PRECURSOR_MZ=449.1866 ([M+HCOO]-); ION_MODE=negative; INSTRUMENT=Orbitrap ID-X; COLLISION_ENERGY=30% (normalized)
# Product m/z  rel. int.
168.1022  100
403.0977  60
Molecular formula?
C20H28N4O3S
Which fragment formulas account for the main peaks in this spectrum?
168.1022 C9H14NO2-
Q: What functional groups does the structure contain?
amide; alcohol; thiazole
Top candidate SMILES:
Cc1nc(-c2c(C)c(C)nn(C)c2=O)sc1C(=O)NCC(O)C1CCCCC1
